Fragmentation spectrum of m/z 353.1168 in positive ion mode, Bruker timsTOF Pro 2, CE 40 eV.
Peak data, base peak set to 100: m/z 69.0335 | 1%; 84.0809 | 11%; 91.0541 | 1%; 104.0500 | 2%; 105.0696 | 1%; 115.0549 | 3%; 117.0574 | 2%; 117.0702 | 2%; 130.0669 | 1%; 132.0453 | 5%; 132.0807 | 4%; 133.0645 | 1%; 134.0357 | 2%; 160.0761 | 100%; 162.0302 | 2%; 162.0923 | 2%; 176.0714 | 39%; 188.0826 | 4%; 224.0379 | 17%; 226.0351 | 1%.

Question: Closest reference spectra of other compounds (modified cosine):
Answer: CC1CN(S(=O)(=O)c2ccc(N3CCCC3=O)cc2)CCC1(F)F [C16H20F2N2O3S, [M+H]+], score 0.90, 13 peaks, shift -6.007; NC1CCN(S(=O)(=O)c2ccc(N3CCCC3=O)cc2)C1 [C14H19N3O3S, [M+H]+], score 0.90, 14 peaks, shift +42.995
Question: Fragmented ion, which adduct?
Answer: [M+H]+
Question: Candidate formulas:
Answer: C16H20N2O5S (+0.7 ppm), C13H21ClF4O4 (+8.7 ppm), C25H14F2 (+9.0 ppm); 102 CHNOPSFCl formulas within 10 ppm
Question: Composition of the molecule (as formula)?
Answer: C16H20N2O5S
Question: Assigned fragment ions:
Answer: 224.0379 C10H10NO3S+; 160.0761 C10H10NO+; 84.0809 C5H10N+
Question: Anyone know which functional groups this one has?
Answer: carboxylic acid, lactam, sulfonamide, benzene ring, pyrrolidine
Question: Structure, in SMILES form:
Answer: CC1CCC(C(=O)O)N1S(=O)(=O)c1ccc(N2CCCC2=O)cc1
Question: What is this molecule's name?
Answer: rac-(2R,5R)-5-methyl-1-[4-(2-oxopyrrolidin-1-yl)benzenesulfonyl]pyrrolidine-2-carboxylic acid
